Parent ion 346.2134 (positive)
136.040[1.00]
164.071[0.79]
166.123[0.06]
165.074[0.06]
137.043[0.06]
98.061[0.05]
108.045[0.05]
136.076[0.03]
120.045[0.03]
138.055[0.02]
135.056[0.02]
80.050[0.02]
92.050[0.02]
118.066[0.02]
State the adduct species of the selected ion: [M+H]+. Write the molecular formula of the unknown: C19H27N3O3. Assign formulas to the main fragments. 166.123 C10H16NO+, 164.071 C9H10NO2+, 136.040 C7H6NO2+. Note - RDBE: 8. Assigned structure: CCOc1nc(C)ccc1C(=O)NC1CCC(C(=O)N2CCCC2)C1. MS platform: Bruker timsTOF Pro 2. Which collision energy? 40 eV. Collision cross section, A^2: 189.1.
